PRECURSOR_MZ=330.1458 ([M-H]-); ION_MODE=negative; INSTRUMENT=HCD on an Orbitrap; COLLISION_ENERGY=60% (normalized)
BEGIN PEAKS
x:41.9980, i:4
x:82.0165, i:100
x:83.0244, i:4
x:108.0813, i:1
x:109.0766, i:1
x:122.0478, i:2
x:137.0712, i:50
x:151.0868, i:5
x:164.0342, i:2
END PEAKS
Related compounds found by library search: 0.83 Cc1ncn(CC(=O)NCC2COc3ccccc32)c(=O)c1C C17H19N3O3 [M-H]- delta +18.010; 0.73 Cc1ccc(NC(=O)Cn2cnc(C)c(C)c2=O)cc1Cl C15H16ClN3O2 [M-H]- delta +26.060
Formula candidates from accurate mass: C15H23F2N3OS (+0.3 ppm), C17H21N3O4 (-0.4 ppm), C12H22ClN7O2 (+2.2 ppm), C10H18F5N7 (-4.0 ppm), C17H24ClF2NO (+4.9 ppm); 22 CHNOPSFCl formulas within 5 ppm
What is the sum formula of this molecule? C17H21N3O4
Annotated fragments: 41.9980 CNO-
Telltale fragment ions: 41.9980 = cyanate
Enter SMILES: COc1cc(NC(=O)Cn2cnc(C(C)C)cc2=O)cc(OC)c1
